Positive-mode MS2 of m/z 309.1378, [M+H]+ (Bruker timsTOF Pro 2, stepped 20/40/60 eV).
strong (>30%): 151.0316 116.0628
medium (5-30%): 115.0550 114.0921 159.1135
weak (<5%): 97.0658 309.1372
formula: C16H21ClN2O2
smiles: NC(C(=O)NC1CCc2cc(Cl)ccc21)C1CCOCC1
